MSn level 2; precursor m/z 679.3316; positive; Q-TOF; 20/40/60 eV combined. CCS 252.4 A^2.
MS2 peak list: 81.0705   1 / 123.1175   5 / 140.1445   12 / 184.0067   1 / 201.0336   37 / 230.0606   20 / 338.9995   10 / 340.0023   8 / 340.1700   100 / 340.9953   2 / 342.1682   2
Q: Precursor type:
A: [2M+H]+
Q: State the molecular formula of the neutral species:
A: C16H25N3O3S
Q: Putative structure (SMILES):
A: Cc1[nH]c(C(=O)N2CC3(CCC3)C2C(C)C)c(C)c1S(N)(=O)=O
